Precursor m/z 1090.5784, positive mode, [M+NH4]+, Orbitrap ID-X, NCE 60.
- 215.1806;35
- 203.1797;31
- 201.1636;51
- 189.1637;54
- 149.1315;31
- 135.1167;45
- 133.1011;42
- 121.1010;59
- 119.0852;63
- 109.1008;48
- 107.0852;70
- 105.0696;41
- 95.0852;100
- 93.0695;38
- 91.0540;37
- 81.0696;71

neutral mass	1072.5454
formula	C53H84O22
class	Terpene glycosides
smiles	CC1OC(OC2C(O)COC(OC3C(OC4CCC5(C)C(CCC6(C)C5CC=C5C7CC(C)(C)CCC7(C(=O)OC7OC(CO)C(O)C(O)C7O)CCC56C)C4(C)C)OC(C(=O)O)C(O)C3O)C2O)C(O)C(O)C1O
